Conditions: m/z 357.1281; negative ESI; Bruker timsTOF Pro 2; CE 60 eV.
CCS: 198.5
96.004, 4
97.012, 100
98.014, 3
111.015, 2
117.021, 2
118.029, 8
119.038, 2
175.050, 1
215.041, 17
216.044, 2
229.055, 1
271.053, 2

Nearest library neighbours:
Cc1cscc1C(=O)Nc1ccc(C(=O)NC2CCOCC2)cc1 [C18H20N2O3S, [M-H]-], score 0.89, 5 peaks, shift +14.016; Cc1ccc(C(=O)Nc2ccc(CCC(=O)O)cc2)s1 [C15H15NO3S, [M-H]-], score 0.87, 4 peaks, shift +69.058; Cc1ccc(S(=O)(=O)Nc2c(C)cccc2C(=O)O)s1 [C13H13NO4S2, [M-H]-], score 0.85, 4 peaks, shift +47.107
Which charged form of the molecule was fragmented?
[M-H]-
neutral_monoisotopic_mass:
358.1351
Based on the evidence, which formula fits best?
C19H22N2O3S
Structure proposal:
c1cc(NC(=O)c2csc(C)c2)ccc1C(=O)N(C)C1CCOCC1
